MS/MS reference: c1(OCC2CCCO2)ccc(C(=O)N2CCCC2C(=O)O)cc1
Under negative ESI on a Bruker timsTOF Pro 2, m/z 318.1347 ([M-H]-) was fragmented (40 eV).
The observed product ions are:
strong (>30%): 160.0773 [C10H10NO-] 159.0319 177.0930 [C11H13O2-] 92.0276 [C6H4O-] 187.0632 188.0716 [C11H10NO2-]
medium (5-30%): 246.1132 [C14H16NO3-] 121.0290 [C7H5O2-] 118.0292 [C7H4NO-] 160.0424 [C9H6NO2-] 161.0471 106.0421 [C7H6O-] 186.0560 [C11H8NO2-]
weak (<5%): 272.1310 [C16H18NO3-] 158.0600 [C10H8NO-] 172.0773 [C11H10NO-]
Ion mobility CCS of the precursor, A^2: 183.1
